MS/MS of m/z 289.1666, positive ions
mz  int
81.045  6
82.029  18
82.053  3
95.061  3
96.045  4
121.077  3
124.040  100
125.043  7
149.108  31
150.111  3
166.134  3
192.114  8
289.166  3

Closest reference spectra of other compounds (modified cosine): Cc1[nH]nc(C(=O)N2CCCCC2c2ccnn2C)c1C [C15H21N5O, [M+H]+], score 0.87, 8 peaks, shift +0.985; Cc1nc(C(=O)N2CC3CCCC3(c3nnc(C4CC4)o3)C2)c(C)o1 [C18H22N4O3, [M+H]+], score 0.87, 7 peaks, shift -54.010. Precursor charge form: [M+H]+. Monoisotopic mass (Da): 288.1586. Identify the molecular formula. C15H20N4O2. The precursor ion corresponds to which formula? C15H21N4O2+. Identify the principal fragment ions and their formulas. 192.114 C10H14N3O+; 149.108 C9H13N2+; 124.040 C6H6NO2+; 82.029 C4H4NO+; 81.045 C4H5N2+. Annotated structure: Cc1nc(C(=O)N2CCC(Cc3ncc[nH]3)CC2)c(C)o1. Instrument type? Bruker timsTOF Pro 2. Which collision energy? 40 eV. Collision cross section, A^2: 166.9.
